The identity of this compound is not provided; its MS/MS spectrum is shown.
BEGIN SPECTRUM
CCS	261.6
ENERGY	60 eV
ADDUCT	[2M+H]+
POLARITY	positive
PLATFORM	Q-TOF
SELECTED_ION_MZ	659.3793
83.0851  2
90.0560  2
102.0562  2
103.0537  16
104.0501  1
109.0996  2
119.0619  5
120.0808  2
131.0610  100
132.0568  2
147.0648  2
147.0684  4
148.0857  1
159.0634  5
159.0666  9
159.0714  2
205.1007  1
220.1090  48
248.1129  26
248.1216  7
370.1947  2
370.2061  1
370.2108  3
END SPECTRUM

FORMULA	C17H23N5O2
SMILES	CC(OC1CCCCC1)C(=O)NCc1ccc(-c2nnn[nH]2)cc1
